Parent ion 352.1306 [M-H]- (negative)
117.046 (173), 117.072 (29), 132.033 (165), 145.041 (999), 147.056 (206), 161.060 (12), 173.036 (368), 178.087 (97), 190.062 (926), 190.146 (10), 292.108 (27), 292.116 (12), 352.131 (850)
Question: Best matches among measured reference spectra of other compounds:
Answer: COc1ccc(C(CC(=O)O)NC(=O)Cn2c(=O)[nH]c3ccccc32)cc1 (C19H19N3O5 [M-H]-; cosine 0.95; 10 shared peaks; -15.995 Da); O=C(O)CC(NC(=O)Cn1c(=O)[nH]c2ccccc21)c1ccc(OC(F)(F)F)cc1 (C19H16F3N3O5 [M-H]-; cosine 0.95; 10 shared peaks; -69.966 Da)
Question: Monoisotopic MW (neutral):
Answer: 353.1376
Question: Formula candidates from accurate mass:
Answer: C12H24F4NO4P (-0.1 ppm), C19H19N3O4 (+0.9 ppm), C16H23ClF3NO2 (+2.6 ppm), C10H24N7O3PS (-5.7 ppm), C10H22F3N3O7 (-8.8 ppm); 68 CHNOPSFCl formulas within 10 ppm
Question: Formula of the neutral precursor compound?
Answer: C19H19N3O4
Question: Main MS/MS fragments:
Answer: 190.062 C9H8N3O2-; 173.036 C9H5N2O2-; 147.056 C8H7N2O-; 145.041 C8H5N2O-; 117.046 C7H5N2-
Question: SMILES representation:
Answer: Cc1ccc(C(CC(=O)O)NC(=O)Cn2c(=O)[nH]c3ccccc32)cc1
Question: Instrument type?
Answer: Bruker timsTOF Pro 2
Question: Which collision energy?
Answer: 20/40/60 eV combined
Question: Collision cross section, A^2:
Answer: 184.3
